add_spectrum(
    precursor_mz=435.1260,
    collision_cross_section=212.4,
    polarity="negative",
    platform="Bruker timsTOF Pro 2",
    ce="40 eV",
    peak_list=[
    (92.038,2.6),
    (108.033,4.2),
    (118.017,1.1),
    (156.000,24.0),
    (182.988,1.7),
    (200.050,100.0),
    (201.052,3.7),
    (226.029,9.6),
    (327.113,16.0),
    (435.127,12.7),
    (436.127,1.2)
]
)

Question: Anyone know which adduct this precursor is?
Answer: [M-H]-
Question: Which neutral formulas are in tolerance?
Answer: C20H25ClN4O3S (-0.7 ppm), C14H29O13P (-3.0 ppm), C25H22ClFN2O2 (-4.8 ppm), C17H35Cl2O4PS (-8.7 ppm); 259 CHNOPSFCl formulas within 10 ppm
Question: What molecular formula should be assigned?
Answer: C20H25ClN4O3S
Question: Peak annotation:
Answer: 226.029 C8H8N3O3S-, 200.050 C7H10N3O2S-
Question: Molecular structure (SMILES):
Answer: C1CN(C(=O)Nc2ccc(S(=O)(=O)N(C)C)cn2)C(C)(C)C1c1cccc(Cl)c1
